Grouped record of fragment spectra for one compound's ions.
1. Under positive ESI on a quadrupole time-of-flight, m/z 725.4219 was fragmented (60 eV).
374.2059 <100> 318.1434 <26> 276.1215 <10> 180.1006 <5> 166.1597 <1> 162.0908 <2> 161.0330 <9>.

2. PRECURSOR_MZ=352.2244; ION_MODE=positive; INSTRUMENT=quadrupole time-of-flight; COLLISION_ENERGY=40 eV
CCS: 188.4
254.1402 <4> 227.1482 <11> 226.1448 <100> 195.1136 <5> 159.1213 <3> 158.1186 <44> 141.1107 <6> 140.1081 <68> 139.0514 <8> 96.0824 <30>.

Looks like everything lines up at 351.2163 from 725.4219 as [2M+Na]+; 351.2171 from 352.2244 as [M+H]+ neutral.
FORMULA	C18H29N3O4
FRAGMENTS	from the [2M+Na]+ precursor, 374.2059 C18H29N3NaO4+; 318.1434 C14H21N3NaO4+; 180.1006 C8H15NNaO2+; 161.0330 C6H6N2NaO2+
SMILES	n1c(C(C)(C)C)noc1CCCC(=O)N1CCCC(CCC(=O)O)C1
